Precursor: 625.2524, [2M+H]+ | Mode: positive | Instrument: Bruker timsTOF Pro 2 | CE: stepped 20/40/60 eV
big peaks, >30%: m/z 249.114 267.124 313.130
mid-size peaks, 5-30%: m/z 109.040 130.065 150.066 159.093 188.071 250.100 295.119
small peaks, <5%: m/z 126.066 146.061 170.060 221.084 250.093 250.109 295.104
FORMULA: C16H16N4O3
DIAGNOSTIC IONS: 159.093 = tryptophan immonium; 130.065 = indolylmethyl (quinolinium)
GROUPS: carboxylic acid, amide, benzene ring, indole, pyrazole
SMILES: Cc1cc(C(=O)NC(Cc2c[nH]c3ccccc23)C(=O)O)n[nH]1
